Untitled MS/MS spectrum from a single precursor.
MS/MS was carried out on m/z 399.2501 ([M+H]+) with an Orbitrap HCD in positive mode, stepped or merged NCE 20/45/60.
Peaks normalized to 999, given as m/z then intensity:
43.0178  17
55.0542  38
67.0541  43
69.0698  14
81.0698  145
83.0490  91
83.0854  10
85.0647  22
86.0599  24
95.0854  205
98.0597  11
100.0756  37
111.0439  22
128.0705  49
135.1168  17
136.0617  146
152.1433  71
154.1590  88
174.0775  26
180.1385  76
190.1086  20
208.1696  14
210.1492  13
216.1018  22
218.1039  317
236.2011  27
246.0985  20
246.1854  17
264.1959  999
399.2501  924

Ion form [M+H]+; neutral M computed as 399.2501 - 1.0073 = 398.2428.
Entry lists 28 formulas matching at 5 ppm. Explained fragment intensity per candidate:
C21H30N6O2 -0.5 ppm, 100%
C12H32FN10O2P -0.8 ppm, 92%
C19H35N4O3P -4.7 ppm, 91%
Assigned: C21H30N6O2; ppm error -0.5; rings + double bonds 10.
Diagnostic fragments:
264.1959 C16H26NO2+, loss of C5H5N5
218.1039 C10H12N5O+, loss of C11H19NO
180.1385 C11H18NO+, loss of C10H13N5O
154.1590 C10H20N+, loss of C11H11N5O2
152.1433 C10H18N+, loss of C11H13N5O2
136.0617 C5H6N5+, loss of C16H25NO2; protonated adenine
95.0854 C7H11+, loss of C14H20N6O2
83.0490 C5H7O+, loss of C16H24N6O
81.0698 C6H9+, loss of C15H22N6O2
Structure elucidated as Nc1ncnc2c1ncn2CC1CCC(C(=O)N2CCCC3(CCCCC3)C2)O1; its formula is C21H30N6O2.
